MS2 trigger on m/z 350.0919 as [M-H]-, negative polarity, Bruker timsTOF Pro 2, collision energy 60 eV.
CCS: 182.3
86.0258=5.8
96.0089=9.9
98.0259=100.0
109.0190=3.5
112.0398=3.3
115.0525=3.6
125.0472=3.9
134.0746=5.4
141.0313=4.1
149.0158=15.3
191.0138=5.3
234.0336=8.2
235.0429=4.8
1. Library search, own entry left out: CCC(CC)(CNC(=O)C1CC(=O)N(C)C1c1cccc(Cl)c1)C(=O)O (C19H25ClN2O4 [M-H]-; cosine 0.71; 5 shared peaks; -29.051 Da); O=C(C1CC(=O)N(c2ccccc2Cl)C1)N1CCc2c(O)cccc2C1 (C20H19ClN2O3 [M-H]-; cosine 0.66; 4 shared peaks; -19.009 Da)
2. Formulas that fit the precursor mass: C9H17F4N5O3S (+1.0 ppm), C16H18ClN3O4 (+1.7 ppm), C7H17ClF3N9S (+6.7 ppm), C9H23ClFN5O2S2 (+7.4 ppm), C19H20Cl2FN (+9.9 ppm); 96 CHNOPSFCl formulas within 10 ppm
3. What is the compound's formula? C16H18ClN3O4
4. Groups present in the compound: amide; lactam; carbamate; benzene ring; aryl chloride
5. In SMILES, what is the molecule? CN1C(=O)CC(C(=O)NCC2COC(=O)N2)C1c1cccc(Cl)c1
